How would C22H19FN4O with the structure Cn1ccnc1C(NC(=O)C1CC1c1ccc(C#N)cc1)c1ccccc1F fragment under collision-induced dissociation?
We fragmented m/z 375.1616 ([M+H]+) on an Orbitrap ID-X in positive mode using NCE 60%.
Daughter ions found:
{189.0824, 100} {188.0747, 16}
{174.0591, 2} {170.0602, 4}
{162.0715, 5} {148.0557, 39}
{142.0652, 3} {128.0495, 8}
{124.0557, 2} {121.0448, 6}
{115.0543, 4} {83.0603, 7}
